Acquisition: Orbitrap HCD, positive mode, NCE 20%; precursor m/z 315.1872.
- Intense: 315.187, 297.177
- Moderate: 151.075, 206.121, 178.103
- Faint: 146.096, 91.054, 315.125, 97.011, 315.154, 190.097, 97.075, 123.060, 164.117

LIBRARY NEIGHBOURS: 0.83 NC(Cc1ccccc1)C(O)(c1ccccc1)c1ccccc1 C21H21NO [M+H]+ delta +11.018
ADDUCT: [M+H]+
FORMULA: C19H23FN2O
FRAGMENTS: 297.177 C19H22FN2+, 206.121 C12H15FN2+, 178.103 C11H13FN+
NEUTRAL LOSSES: H2O (water) to 297.177
DIAGNOSTIC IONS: 91.054 = benzyl/tropylium
SMILES: OC(CN1CCN(Cc2ccccc2)CC1)c1ccc(F)cc1
